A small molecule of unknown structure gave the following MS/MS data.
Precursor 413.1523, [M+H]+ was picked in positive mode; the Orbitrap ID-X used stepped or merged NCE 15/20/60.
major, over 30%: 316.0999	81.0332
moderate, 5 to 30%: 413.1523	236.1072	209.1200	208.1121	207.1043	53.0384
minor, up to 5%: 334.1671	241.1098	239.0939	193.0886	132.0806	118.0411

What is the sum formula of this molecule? C22H24N2O4S
Structure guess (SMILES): Cc1ccc(N(Cc2ccc(C(=O)NCc3ccco3)cc2)S(C)(=O)=O)cc1C
